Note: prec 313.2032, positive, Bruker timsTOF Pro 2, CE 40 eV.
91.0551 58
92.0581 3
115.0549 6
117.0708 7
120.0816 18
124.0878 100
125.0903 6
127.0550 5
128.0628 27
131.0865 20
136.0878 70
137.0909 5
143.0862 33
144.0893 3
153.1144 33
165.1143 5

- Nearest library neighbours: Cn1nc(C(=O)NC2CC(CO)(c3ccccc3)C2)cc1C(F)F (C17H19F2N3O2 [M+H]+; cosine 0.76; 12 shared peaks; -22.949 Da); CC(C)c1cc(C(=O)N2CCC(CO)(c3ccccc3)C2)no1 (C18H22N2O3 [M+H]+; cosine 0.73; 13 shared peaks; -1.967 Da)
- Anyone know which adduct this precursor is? [M+H]+
- Composition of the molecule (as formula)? C18H24N4O
- Can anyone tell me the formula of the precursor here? C18H25N4O+
- Annotate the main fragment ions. 136.0878 C7H10N3+, 124.0878 C6H10N3+, 91.0551 C7H7+
- Deduced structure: c1ccccc1C(NCc1nnc2n1CCCC2)C1CCOC1
